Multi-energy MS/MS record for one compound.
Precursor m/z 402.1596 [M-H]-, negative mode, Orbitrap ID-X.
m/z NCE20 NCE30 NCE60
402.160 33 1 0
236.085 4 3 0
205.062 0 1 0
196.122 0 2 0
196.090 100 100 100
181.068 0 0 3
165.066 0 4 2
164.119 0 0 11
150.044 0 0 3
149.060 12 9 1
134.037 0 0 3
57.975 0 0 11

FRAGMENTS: 164.119 C9H14N3-, 57.975 CNS-
FORMULA: C19H25N5O3S
SMILES: COc1ccc(C(=O)NNC(=O)CSc2nnc(C3CCCCC3)n2C)cc1
